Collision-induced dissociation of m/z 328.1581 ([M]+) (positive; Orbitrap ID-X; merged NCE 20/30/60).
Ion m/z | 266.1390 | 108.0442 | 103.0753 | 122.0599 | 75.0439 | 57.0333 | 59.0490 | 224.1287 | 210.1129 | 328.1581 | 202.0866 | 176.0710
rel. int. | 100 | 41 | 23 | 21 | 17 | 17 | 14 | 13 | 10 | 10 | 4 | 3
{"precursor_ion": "C16H26NO4S+", "fragments": "266.1390 C14H20NO4+, 224.1287 C12H18NO3+, 122.0599 C7H8NO+, 108.0442 C6H6NO+, 103.0753 C5H11O2+, 75.0439 C3H7O2+, 59.0490 C3H7O+, 57.0333 C3H5O+", "formula": "C16H26NO4S+", "class": "Benzenoids / Phenol ethers", "groups": "amide, alcohol, benzene ring", "smiles": "CCOCC(O)COc1ccc(NC(=O)CC[S+](C)C)cc1", "name": "Suplatast"}
